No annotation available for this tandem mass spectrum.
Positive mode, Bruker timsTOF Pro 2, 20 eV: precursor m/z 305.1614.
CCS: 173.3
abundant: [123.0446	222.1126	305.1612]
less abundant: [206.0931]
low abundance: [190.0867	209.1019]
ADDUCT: [M+H]+
FORMULA: C15H20N4O3
GROUPS: amide; methoxy; pyrrolidine; furan
SMILES: COC1CC(c2nncn2C)N(C(=O)c2oc(C)cc2C)C1
NAME: 3-[(2S,4R)-1-(3,5-dimethylfuran-2-carbonyl)-4-methoxypyrrolidin-2-yl]-4-methyl-4H-1,2,4-triazole
